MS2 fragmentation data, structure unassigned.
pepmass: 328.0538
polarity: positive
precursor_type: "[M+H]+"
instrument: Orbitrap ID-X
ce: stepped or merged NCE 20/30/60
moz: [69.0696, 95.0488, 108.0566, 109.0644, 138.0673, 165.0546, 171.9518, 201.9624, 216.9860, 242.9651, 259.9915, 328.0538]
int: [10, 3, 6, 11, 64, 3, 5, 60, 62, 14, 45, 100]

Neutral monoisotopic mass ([M+H]+): 328.0538 - 1.0073 = 327.0465 Da
Elemental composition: C14H18BrNO3, -1.5 ppm, RDBE 6.
Taking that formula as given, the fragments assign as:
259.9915 C9H11BrNO3+, loss of C5H8
242.9651 C9H8BrO3+, loss of C5H11N
216.9860 C8H10BrO2+, loss of C6H9NO
201.9624 C7H7BrO2+, loss of C7H12NO
171.9518 C6H5BrO+, loss of C8H14NO2
138.0673 C8H10O2+, loss of C6H9BrNO
109.0644 C7H9O+, loss of C7H10BrNO2
108.0566 C7H8O+, loss of C7H11BrNO2
69.0696 C5H9+, loss of C9H10BrNO3
All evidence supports C14H18BrNO3 with the connectivity COc1cc(C(=O)NC2CCCC2)cc(OC)c1Br.
